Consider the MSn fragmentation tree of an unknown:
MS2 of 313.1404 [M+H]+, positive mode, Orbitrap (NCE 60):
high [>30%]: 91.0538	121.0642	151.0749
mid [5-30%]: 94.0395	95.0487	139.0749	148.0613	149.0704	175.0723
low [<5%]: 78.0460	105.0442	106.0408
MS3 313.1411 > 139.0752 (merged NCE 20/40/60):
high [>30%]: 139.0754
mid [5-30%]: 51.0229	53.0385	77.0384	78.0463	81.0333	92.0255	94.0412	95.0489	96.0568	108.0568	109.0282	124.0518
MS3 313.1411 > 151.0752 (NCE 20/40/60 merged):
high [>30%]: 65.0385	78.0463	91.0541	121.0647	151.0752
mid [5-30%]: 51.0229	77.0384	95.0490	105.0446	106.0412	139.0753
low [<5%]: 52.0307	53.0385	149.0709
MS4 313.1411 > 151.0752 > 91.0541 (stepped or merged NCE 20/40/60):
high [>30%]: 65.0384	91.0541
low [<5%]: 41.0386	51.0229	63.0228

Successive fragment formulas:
C15H17N6O2+ -(C7H6N6)-> C8H11O2+
C15H17N6O2+ -(C6H6N6)-> C9H11O2+ -(C2H4O2)-> C7H7+
Formula: C15H16N6O2
Smiles: COc1ccc(CNc2cc(-n3cncn3)ncn2)c(OC)c1
